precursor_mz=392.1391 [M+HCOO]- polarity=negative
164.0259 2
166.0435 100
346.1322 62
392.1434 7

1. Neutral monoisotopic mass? 347.1401
2. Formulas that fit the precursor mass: C11H22ClN9S (+0.5 ppm), C18H22ClN3O2 (+2.4 ppm), C24H17N3 (-3.9 ppm); 64 CHNOPSFCl formulas within 10 ppm
3. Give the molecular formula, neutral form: C18H22ClN3O2
4. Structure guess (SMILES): C(=O)(NCCCc1c(C)noc1C)NC1CC1c1cccc(Cl)c1
5. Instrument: Bruker timsTOF Pro 2
6. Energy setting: 20 eV
7. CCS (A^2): 201.8
